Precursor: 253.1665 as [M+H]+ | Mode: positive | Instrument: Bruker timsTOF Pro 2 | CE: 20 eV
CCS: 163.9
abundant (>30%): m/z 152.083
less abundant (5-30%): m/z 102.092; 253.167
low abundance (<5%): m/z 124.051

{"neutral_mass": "252.1586", "candidate_formulas": "C9H21FN4O3 (-2.2 ppm), C12H20N4O2 (+2.4 ppm), C7H21ClN8 (+5.8 ppm), C11H24O6 (+7.7 ppm); 6 CHNOPSFCl formulas within 10 ppm", "formula": "C12H20N4O2", "fragments": "152.083 C7H10N3O+, 102.092 C5H12NO+", "groups": "alcohol; urea; pyrrolidine; pyrazole", "smiles": "C1C(CO)CCN1C(=O)Nc1cc(CC)nn1C", "name": "N-(3-ethyl-1-methyl-1H-pyrazol-5-yl)-3-(hydroxymethyl)pyrrolidine-1-carboxamide"}
